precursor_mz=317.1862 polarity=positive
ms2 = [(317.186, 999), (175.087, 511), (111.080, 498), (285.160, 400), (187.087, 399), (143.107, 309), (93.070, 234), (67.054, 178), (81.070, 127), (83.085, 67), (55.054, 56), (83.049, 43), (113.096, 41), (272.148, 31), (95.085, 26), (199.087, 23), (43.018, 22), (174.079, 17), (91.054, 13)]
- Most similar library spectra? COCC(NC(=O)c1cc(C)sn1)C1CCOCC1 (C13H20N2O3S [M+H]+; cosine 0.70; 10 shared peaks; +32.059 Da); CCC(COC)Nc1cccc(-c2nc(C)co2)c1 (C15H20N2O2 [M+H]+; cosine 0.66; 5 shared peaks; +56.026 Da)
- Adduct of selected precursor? [M+H]+
- Best-fit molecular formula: C18H24N2O3
- Label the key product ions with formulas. 285.160 C17H21N2O2+; 187.087 C11H11N2O+; 175.087 C10H11N2O+; 143.107 C8H15O2+; 111.080 C7H11O+; 93.070 C7H9+; 81.070 C6H9+; 67.054 C5H7+
- Structural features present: methoxy, aniline nitrogen, benzene ring
- Tentative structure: C1COCCC1C(COC)Nc1ccc2nc(C3CC3)oc2c1
- Instrument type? Orbitrap ID-X
- Which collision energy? NCE 20%
